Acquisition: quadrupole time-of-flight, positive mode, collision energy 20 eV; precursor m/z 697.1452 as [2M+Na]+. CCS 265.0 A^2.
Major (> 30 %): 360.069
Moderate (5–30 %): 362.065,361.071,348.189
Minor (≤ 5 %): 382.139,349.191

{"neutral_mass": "337.0784", "formula": "C16H16FNO4S"}
